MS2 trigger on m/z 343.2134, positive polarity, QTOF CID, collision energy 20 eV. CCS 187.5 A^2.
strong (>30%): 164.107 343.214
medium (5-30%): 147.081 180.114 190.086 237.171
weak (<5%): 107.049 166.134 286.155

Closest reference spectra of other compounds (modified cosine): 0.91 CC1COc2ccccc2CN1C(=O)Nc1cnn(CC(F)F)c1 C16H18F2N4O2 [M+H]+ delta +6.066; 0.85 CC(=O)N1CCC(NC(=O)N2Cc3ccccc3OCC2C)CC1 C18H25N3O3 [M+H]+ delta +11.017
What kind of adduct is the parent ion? [M+H]+
Formulas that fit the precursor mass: C19H26N4O2 (+1.6 ppm), C16H30ClF3N2 (+3.4 ppm), C14H24F2N8 (-9.0 ppm), C15H22N10 (+9.4 ppm); 33 CHNOPSFCl formulas within 10 ppm
Formula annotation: C19H26N4O2
Composition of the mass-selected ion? C19H27N4O2+
Annotated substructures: urea, benzene ring, pyrazole
Which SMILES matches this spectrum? CC(C)CCn1ccc(NC(=O)N2Cc3ccccc3OCC2C)n1
Proper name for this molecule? 3-methyl-N-[1-(3-methylbutyl)-1H-pyrazol-3-yl]-2,3,4,5-tetrahydro-1,4-benzoxazepine-4-carboxamide
